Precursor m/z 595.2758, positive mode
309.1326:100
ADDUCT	[2M+Na]+
FORMULA	C15H18N4O2
PRECURSOR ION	C30H36N8NaO4+
FRAGMENTS	309.1326 C15H18N4NaO2+
INSTRUMENT	Bruker timsTOF Pro 2
COLLISION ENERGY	40 eV
CCS	248.9
